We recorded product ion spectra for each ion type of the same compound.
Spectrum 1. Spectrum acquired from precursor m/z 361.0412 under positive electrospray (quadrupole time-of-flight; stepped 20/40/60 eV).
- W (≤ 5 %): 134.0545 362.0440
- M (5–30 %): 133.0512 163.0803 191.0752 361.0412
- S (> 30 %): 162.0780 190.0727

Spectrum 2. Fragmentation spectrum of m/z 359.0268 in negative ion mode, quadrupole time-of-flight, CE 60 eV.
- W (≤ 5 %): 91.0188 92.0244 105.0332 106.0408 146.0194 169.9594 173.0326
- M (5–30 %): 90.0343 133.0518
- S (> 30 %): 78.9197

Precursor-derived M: 360.0339 from 361.0412 as [M+H]+; 360.0341 from 359.0268 as [M-H]-.
Candidate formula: C14H13BrN6O
Major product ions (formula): from the [M+H]+ precursor, 190.0727 C8H8N5O+; 162.0780 C7H8N5+; 133.0512 C6H5N4+
In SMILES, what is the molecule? c1(NCC(=O)Nc2ccccc2Br)ncnc2c1cnn2C
